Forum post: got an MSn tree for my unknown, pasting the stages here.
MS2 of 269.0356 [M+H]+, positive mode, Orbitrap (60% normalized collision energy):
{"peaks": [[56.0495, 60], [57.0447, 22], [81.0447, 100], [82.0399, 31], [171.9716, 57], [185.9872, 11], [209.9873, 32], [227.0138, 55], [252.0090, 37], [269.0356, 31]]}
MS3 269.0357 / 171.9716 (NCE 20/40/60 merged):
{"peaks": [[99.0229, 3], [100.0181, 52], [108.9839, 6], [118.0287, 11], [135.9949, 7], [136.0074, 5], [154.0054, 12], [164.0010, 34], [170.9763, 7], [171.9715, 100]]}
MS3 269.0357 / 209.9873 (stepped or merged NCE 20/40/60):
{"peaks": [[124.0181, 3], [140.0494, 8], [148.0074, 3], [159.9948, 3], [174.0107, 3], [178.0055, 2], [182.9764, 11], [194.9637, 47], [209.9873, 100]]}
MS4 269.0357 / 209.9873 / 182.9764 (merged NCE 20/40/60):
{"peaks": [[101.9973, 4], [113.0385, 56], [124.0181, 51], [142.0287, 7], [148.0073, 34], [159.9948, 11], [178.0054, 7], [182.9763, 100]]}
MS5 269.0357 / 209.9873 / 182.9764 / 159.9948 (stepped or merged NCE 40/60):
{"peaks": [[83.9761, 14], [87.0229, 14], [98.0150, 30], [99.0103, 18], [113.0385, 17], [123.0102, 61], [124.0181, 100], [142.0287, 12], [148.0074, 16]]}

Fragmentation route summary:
C11H11Cl2N4+, minus CH5N3 gives C10H6Cl2N+, minus CHN gives C9H5Cl2+
Question: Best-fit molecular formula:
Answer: C11H10Cl2N4
Question: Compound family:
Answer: Pyrimidines and pyrimidine derivatives
Question: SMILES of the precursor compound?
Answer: CNc1cc(-c2cccc(Cl)c2Cl)nc(N)n1
